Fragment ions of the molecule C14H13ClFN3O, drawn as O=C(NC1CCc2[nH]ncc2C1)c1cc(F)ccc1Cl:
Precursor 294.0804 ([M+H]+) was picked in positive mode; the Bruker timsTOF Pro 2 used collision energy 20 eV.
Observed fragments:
[94.066, 21], [121.077, 999], [156.986, 278], [174.013, 53], [294.081, 806]
CCS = 170.1
